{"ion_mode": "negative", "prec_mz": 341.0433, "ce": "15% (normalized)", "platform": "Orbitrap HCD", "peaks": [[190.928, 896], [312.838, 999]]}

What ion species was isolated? [M+Cl]-
What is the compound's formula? C15H14O7
How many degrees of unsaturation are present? 9
